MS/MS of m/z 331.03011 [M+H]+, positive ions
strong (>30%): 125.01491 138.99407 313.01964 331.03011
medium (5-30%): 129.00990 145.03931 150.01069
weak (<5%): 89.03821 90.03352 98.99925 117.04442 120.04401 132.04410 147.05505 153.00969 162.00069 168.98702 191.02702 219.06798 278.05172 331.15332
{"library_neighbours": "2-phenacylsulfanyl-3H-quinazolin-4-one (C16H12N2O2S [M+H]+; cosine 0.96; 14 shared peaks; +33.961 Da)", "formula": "C16H11ClN2O2S", "smiles": "O=C(CSc1nc(=O)c2ccccc2[nH]1)c1ccc(Cl)cc1", "instrument": "Orbitrap ID-X", "collision_energy": "merged NCE 20/30/60"}
